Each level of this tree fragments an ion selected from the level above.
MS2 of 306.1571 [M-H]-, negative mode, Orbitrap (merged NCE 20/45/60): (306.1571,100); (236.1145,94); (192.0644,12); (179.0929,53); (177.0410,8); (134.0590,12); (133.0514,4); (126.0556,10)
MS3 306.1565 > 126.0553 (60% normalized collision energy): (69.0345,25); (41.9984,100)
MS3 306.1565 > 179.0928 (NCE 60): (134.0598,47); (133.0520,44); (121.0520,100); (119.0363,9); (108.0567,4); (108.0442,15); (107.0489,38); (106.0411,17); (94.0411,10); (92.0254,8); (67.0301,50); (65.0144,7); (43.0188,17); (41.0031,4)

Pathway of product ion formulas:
C14H20N5O3- -(C8H12N4O)-> C6H8NO2-
C14H20N5O3- -(C6H9NO2)-> C8H11N4O-
1. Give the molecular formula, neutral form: C14H21N5O3
2. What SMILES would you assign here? CCCC(=O)NCC(=O)Nc1cnc(N2CCOCC2)nc1
